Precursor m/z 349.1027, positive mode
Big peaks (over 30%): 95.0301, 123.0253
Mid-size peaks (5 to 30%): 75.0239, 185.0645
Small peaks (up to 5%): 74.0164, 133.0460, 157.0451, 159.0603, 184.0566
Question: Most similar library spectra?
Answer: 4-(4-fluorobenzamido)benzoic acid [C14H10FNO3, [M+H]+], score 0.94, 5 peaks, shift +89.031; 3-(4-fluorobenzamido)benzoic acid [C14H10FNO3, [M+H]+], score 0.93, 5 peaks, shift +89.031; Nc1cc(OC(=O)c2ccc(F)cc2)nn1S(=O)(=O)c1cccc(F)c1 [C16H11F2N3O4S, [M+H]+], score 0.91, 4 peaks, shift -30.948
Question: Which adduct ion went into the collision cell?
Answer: [M+H]+
Question: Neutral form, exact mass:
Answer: 348.0944
Question: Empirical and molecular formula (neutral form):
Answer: C17H17FN2O3S
Question: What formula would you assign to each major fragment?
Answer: 95.0301 C6H4F+
Question: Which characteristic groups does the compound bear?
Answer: amide, sulfonamide, benzene ring, aryl fluoride
Question: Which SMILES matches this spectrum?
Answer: CC1(NS(=O)(=O)c2ccc(NC(=O)c3ccc(F)cc3)cc2)CC1
Question: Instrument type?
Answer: Bruker timsTOF Pro 2
Question: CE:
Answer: 60 eV
Question: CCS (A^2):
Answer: 188.9
